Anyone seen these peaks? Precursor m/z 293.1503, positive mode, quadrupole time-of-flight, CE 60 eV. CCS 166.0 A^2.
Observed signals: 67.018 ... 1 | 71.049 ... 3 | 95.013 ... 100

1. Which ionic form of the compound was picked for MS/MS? [M+H]+
2. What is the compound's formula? C15H20N2O4
3. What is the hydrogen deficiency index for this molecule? 7
4. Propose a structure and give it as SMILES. O=C(NC1CCN(C(=O)c2ccco2)CC1)C1CCCO1
